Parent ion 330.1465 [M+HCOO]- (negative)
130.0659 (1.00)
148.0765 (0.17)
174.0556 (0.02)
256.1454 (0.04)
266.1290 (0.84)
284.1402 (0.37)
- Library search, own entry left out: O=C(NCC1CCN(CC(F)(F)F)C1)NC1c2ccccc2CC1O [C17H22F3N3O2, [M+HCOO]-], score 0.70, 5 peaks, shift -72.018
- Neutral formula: C16H19N3O2
- Ion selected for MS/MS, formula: C17H20N3O4-
- In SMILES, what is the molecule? Cn1cccc1CNC(=O)NC1c2ccccc2CC1O
- Instrument: Bruker timsTOF Pro 2
- Energy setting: 20/40/60 eV combined
- CCS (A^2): 190.7
